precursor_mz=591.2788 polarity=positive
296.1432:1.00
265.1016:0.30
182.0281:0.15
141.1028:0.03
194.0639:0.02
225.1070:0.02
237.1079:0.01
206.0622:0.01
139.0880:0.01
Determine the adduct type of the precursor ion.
[2M+H]+
What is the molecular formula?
C14H21N3O2S
Which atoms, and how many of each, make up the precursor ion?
C28H43N6O4S2+
Top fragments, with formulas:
182.0281 C8H8NO2S+
Index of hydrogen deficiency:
6
Functional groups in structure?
amide; secondary amine; piperidine; thiophene
Candidate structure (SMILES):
CNC1CCCN(C(=O)c2ccc(CNC(C)=O)s2)C1
MS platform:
Bruker timsTOF Pro 2
Energy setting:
40 eV
Collision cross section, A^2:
226.7
